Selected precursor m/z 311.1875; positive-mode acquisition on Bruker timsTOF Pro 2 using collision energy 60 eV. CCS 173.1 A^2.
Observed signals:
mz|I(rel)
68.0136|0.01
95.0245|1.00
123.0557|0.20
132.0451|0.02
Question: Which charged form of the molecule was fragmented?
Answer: [M+H]+
Question: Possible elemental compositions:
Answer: C16H27N2O2P (-2.6 ppm), C18H22N4O (+2.8 ppm), C8H20F2N10O (+4.1 ppm); 23 CHNOPSFCl formulas within 10 ppm
Question: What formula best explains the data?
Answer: C18H22N4O
Question: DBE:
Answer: 10
Question: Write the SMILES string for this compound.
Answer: CCn1cc(C(=O)N2CC3CCCN3Cc3ccccc32)cn1
